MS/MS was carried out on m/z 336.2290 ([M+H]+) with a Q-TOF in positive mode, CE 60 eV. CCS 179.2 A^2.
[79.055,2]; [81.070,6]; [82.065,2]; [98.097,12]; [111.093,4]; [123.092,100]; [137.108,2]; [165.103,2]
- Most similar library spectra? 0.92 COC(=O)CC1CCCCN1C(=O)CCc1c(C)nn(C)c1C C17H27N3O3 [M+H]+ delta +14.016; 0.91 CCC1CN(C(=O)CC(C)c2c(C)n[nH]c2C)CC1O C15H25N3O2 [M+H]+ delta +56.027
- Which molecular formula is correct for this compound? C18H29N3O3
- Major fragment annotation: 123.092 C7H11N2+; 111.093 C6H11N2+; 98.097 C6H12N+; 81.070 C6H9+
- Neutral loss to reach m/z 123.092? C11H19NO3
- Degree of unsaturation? 6
- Can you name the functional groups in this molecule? ester; amide; pyrazole
- Candidate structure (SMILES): CCOC(=O)C1(NC(=O)CCc2c(C)nn(C)c2C)CCCCC1
- Which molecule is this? ethyl 1-[3-(1,3,5-trimethyl-1H-pyrazol-4-yl)propanamido]cyclohexane-1-carboxylate
